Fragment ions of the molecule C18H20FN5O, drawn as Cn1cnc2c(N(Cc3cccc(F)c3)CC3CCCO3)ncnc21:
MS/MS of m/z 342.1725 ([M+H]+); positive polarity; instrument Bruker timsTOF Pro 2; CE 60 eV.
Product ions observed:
strong (>30%): 109.0456 [C7H6F+]
medium (5-30%): 83.0302 133.0514 [C6H5N4+] 162.0786 174.0782 188.0937
weak (<5%): 122.0596 135.0672 148.0649 149.0723 150.0779 [C6H8N5+]
CCS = 178.3
